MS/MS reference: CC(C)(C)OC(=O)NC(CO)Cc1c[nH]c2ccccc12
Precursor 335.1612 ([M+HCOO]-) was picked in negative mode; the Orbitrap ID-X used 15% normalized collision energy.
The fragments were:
5 to 30%: 215.0816; 44.9977
over 30%: 289.1552
